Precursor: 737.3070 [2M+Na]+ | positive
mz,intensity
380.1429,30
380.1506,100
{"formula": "C21H19N5O", "instrument": "Bruker timsTOF Pro 2", "collision_energy": "20 eV", "ccs": "278.2"}
